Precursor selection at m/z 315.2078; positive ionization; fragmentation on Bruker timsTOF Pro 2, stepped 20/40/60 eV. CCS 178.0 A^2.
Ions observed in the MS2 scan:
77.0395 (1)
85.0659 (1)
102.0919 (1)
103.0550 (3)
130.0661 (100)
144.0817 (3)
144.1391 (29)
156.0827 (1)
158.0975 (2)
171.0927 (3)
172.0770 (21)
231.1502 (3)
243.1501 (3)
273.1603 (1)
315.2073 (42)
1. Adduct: [M+H]+
2. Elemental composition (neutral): C19H26N2O2
3. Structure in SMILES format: CC(C)N(C(=O)CCc1ccc2[nH]ccc2c1)C1CCOCC1
4. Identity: 3-(1H-indol-5-yl)-N-(oxan-4-yl)-N-(propan-2-yl)propanamide
